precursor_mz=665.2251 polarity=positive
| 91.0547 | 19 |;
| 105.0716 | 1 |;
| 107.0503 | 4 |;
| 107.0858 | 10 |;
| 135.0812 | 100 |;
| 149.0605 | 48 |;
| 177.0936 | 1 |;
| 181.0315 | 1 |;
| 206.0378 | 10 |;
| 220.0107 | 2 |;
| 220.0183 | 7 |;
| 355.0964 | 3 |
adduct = [2M+H]+
neutral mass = 332.1082
formula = C18H20O4S
diagnostic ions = 91.0547 = benzyl/tropylium
smiles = CCOc1ccccc1CS(=O)Cc1cccc2c1OCCO2
name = 5-{[(2-ethoxyphenyl)methanesulfinyl]methyl}-2,3-dihydro-1,4-benzodioxine
instrument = Bruker timsTOF Pro 2
collision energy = 60 eV
ccs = 247.3
